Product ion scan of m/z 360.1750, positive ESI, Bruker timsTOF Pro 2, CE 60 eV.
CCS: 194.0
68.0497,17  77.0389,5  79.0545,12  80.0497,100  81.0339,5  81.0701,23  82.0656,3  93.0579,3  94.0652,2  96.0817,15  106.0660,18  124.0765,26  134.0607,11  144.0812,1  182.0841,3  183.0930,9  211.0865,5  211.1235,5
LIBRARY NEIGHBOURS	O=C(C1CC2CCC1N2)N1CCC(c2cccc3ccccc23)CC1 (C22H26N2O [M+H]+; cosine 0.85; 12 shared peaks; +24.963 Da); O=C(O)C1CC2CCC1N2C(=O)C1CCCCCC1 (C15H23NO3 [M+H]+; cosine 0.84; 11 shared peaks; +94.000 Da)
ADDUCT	[M+H]+
FORMULA	C19H25N3O2S
FRAGMENTS	134.0607 C8H8NO+, 124.0765 C7H10NO+, 106.0660 C7H8N+, 96.0817 C6H10N+, 81.0701 C6H9+, 80.0497 C5H6N+, 79.0545 C6H7+, 68.0497 C4H6N+
SMILES	C1CN(C(=O)c2cccc(NC(=O)C3CC4CCC3N4)c2C)CCS1
